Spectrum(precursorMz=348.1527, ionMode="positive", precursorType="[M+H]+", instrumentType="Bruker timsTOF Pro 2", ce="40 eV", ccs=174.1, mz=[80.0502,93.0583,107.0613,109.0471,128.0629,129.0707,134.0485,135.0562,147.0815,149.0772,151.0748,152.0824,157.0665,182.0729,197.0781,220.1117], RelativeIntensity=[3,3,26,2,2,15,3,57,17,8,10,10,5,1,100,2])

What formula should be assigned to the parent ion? C18H20F2N3O2+. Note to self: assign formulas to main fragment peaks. 197.0781 C11H11F2O+; 152.0824 C7H10N3O+. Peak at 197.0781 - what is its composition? C11H11F2O+. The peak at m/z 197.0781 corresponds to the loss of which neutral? C7H9N3O. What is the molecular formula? C18H19F2N3O2. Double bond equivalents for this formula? 10. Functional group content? urea; benzene ring; pyridine. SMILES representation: O=C(NCc1ccncc1)NC1CCCc2cc(OC(F)F)ccc21.
